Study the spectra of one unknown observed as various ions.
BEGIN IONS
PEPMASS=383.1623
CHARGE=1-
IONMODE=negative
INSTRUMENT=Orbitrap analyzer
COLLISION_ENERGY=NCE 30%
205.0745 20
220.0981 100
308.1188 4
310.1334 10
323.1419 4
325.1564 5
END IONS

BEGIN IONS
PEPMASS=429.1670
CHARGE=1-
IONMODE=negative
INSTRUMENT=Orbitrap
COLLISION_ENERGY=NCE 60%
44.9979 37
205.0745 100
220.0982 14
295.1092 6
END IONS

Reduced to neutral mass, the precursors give 384.1696 from 383.1623 as [M-H]-; 384.1688 from 429.1670 as [M+HCOO]-.
Q: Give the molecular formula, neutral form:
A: C21H24N2O5
Q: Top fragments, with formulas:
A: from the [M+HCOO]- precursor, 295.1092 C17H15N2O3-; 220.0982 C12H14NO3-; 205.0745 C11H11NO3-
Q: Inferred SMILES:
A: COc1ccc(NC(=O)COc2ccc(C(=O)N3CCCC3)cc2OC)cc1
